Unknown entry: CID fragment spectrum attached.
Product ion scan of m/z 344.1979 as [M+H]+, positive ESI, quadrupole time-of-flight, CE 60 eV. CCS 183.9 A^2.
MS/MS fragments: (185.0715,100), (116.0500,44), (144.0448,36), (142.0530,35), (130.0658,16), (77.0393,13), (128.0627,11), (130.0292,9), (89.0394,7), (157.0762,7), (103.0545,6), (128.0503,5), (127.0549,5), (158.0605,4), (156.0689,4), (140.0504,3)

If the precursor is [M+H]+, then M = 344.1979 - 1.0073 = 343.1906 Da.
formula_candidates=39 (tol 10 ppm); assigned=C19H25N3O3; error=+3.0 ppm; rdbe=9
Breaking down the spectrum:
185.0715 C11H9N2O+, loss of C8H17NO2
157.0762 C10H9N2+, loss of C9H17NO3
156.0689 C10H8N2+, loss of C9H18NO3
142.0530 C9H6N2+, loss of C10H20NO3
128.0503 C9H6N+, loss of C10H20N2O3
116.0500 C8H6N+, loss of C11H20N2O3
77.0393 C6H5+, loss of C13H21N3O3; phenyl
Confirmed: COCC1CN(C(=O)c2cn(C)nc2-c2ccccc2)CC(C)(C)O1 (C19H25N3O3).
